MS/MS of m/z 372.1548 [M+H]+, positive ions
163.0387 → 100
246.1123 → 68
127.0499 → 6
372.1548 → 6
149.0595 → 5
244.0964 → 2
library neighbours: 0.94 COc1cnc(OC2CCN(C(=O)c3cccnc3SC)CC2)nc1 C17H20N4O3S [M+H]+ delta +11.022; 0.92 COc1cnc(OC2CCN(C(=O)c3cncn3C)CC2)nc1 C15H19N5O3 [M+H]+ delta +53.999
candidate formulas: C19H21N3O5 (-1.6 ppm), C12H18FN9O4 (+2.5 ppm), C10H23F2N9S2 (-2.9 ppm), C8H22F4N7O3P (+4.7 ppm), C12H26N3O8P (+4.8 ppm); 39 CHNOPSFCl formulas within 5 ppm
formula: C19H21N3O5
fragments: 246.1123 C14H16NO3+, 163.0387 C9H7O3+, 127.0499 C5H7N2O2+
smiles: COc1cnc(OC2CCN(C(=O)c3cccc4c3OCCO4)CC2)nc1
instrument: Orbitrap ID-X
collision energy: NCE 20%
